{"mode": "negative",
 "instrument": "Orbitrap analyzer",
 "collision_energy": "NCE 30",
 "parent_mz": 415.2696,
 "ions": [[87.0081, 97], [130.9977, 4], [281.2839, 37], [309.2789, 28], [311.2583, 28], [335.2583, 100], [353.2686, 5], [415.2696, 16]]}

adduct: [M-H]-
neutral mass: 416.2774
precursor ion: C22H39O7-
fragments: 335.2583 C21H35O3-; 311.2583 C19H35O3-; 309.2789 C20H37O2-; 281.2839 C19H37O-; 87.0081 C3H3O3-
formula: C22H40O7
rdbe: 3
class: Organic acids and derivatives / Carboxylic acids and derivatives
np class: Fatty acids > Fatty Acids and Conjugates
groups: carboxylic acid, alcohol, long alkyl chain
name: Agaric acid
smiles: CCCCCCCCCCCCCCCCC(C(=O)O)C(O)(CC(=O)O)C(=O)O
